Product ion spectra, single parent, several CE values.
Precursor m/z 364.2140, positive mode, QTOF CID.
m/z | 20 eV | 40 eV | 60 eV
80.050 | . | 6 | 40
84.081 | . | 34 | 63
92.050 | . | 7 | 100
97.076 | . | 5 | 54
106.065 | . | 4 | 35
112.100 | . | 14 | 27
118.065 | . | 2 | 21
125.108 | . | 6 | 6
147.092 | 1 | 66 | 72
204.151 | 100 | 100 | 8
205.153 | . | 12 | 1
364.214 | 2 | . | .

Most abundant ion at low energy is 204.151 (C12H18N3+); at high energy it is 92.050 (C6H6N+).
{"adduct": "[M+H]+", "fragments": "204.151 C12H18N3+; 147.092 C9H11N2+; 118.065 C8H8N+; 112.100 C6H12N2+; 106.065 C7H8N+; 97.076 C5H9N2+; 92.050 C6H6N+; 84.081 C5H10N+", "formula": "C21H25N5O", "name": "1-{1-[3-(4-methylphenyl)-1,2,4-oxadiazol-5-yl]ethyl}-4-[(pyridin-4-yl)methyl]piperazine", "smiles": "Cc1ccc(-c2noc(C(C)N3CCN(Cc4ccncc4)CC3)n2)cc1"}
